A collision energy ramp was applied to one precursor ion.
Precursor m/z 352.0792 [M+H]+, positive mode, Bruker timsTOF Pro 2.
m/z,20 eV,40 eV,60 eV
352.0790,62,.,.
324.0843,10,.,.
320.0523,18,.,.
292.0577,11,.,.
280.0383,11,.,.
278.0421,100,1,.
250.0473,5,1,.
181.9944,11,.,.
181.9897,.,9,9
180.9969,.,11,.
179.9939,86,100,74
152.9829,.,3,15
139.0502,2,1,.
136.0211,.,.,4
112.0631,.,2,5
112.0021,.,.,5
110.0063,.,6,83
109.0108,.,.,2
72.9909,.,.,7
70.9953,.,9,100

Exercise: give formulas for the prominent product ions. 320.0523 C14H14N3O2S2+, 292.0577 C13H14N3OS2+, 278.0421 C12H12N3OS2+, 179.9939 C8H6NS2+, 110.0063 C5H4NS+
So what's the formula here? C15H17N3O3S2
Putative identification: methyl 2-(3-oxo-1-{[2-(thiophen-3-yl)-1,3-thiazol-4-yl]methyl}piperazin-2-yl)acetate
Deduced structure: COC(=O)CC1C(=O)NCCN1Cc1csc(-c2ccsc2)n1
